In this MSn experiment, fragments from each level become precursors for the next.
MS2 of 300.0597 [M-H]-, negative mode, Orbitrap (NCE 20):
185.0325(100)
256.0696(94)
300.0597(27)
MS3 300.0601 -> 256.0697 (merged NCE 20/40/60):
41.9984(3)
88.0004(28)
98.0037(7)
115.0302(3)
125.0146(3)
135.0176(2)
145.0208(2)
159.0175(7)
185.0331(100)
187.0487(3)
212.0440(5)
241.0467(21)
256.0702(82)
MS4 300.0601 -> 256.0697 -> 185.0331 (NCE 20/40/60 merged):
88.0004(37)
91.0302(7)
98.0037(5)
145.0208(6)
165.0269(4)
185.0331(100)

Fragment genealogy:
C12H9F3N3O3- -(CO2)-> C11H9F3N3O- -(C3H5NO)-> C8H4F3N2-
Question: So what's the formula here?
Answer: C12H10F3N3O3
Question: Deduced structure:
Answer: c1(C(F)(F)F)cn2ccc(C(=O)NC(C)C(=O)O)cc2n1
